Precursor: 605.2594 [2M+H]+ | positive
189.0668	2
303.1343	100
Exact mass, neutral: 302.1267
State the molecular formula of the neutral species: C16H18N2O4
Give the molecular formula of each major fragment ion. 303.1343 C16H19N2O4+
Can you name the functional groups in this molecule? carboxylic acid; amide; benzene ring; pyridine
Connectivity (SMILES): CC(C)(CCC(=O)O)NC(=O)c1cc2ccccc2c(=O)[nH]1
Compound: 4-methyl-4-[(1-oxo-1,2-dihydroisoquinolin-3-yl)formamido]pentanoic acid
Instrument: Bruker timsTOF Pro 2
Collision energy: 20 eV
CCS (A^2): 245.9
